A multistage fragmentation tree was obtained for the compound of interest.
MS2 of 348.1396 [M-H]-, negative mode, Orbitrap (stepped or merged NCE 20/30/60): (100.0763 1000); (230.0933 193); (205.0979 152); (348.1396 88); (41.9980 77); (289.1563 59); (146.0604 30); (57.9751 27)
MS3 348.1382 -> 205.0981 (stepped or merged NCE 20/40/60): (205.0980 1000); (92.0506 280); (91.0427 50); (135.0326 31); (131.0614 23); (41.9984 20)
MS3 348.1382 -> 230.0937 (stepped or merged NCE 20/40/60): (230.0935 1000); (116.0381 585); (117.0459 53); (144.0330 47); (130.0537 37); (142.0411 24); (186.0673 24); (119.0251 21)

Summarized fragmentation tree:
C17H22N3O3S- -(C6H9NOS)-> C11H13N2O2-
1. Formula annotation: C17H23N3O3S
2. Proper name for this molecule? 2,2-dimethyl-N-{[4-(morpholin-4-ylcarbonyl)phenyl]carbamothioyl}propanamide
3. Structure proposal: CC(C)(C)C(=O)NC(=S)Nc1ccc(C(=O)N2CCOCC2)cc1
